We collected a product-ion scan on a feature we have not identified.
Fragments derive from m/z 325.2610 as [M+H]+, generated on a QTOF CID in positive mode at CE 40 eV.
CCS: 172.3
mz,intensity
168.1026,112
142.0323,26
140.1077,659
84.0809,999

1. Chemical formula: C17H32N4O2
2. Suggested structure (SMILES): CCC(=O)N1CCCCC1C(=O)N1CCN(CCN(C)C)CC1
